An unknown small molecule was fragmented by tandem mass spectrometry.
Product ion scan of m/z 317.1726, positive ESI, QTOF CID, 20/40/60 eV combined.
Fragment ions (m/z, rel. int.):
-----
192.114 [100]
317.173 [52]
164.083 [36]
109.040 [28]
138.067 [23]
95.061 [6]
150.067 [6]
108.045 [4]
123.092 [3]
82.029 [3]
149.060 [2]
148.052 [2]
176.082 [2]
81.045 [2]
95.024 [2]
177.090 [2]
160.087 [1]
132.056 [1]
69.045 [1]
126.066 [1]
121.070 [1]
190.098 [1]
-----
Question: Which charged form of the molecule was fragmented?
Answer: [M+H]+
Question: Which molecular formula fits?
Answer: C15H20N6O2
Question: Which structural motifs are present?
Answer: amide, methoxy, aniline nitrogen, piperidine, pyrazole, pyrimidine
Question: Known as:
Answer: 1-[1-(4-methoxypyrimidin-2-yl)piperidin-3-yl]-N-methyl-1H-pyrazole-3-carboxamide
Question: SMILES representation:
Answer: CNC(=O)c1ccn(C2CCCN(c3nccc(OC)n3)C2)n1
